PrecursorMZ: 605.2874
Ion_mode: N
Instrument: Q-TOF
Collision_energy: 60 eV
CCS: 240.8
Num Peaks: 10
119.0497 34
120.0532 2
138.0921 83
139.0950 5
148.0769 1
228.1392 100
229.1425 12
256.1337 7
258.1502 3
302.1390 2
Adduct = [2M-H]-
Formula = C17H21NO4
Precursor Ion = C34H41N2O8-
Fragments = 228.1392 C15H18NO-, 138.0921 C8H12NO-, 119.0497 C8H7O-
Groups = carboxylic acid; amide; methoxy; benzene ring
Smiles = COc1ccc(CNC(=O)C2C3CCCCC32)cc1C(=O)O
